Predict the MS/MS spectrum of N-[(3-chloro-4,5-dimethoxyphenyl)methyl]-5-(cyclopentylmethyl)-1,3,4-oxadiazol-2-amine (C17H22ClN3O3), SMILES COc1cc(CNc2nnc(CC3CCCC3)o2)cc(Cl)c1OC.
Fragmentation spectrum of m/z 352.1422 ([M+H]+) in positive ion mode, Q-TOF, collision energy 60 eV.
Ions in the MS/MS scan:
77.039 75
79.055 14
89.039 6
91.054 3
92.026 34
105.034 12
107.049 40
112.007 4
120.021 65
124.008 8
125.015 6
133.029 3
135.044 16
138.995 3
140.003 21
141.011 100
152.003 4
169.005 26
170.013 8
185.037 99
